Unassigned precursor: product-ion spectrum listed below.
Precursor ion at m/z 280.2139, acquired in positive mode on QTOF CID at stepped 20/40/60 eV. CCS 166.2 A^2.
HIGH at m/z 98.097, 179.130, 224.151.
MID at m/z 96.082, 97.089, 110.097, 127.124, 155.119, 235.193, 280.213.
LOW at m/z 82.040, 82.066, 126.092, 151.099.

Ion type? [M+H]+
State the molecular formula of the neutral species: C14H25N5O
Give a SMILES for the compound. CC1(C(N)=O)CCCCN1Cc1ncnn1C(C)(C)C
